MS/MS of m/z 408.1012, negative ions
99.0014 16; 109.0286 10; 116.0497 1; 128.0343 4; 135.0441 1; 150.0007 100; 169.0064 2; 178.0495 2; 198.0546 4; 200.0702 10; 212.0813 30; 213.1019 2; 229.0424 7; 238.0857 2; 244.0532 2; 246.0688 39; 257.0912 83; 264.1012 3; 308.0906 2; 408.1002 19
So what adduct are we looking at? [M-H]-. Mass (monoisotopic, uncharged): 409.1096. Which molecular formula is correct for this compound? C21H19N3O4S. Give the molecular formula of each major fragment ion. 109.0286 C6H5O2-; 99.0014 C3H3N2S-. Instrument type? Orbitrap ID-X. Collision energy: NCE 20%.
